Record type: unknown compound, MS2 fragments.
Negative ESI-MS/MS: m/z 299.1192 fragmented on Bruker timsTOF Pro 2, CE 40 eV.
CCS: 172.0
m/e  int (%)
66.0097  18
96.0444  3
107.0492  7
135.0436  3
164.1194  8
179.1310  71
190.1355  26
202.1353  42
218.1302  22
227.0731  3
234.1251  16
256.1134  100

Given [M-H]-, one obtains M = 299.1192 + 1.0073 = 300.1265 Da.
10 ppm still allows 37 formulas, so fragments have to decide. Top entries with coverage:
C10H14F2N8O +2.0 ppm, 43%
C12H20N4O3S +2.9 ppm, 76%
C8H19F2N6O2P -3.5 ppm, 68%
C7H18F2N8OS -9.2 ppm, 40%
With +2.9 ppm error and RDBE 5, C12H20N4O3S fits the fragments better than the alternatives.
Fragment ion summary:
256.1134 C11H18N3O2S-, loss of isocyanic acid (CHNO)
164.1194 C9H14N3-, loss of C3H5NO3S
66.0097 C2N3-, loss of C10H19NO3S
Substructures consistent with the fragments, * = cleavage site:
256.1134 *C(C)S(=O)(=O)c1nc(CCC2CCCC2)n[nH]1
164.1194 *c1nc(CCC2CCCC2)n[nH]1
66.0097 *c1n[nH]c(*)n1
With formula C12H20N4O3S, the structure that explains the spectrum is CC(C(N)=O)S(=O)(=O)c1nc(CCC2CCCC2)n[nH]1.
Stereo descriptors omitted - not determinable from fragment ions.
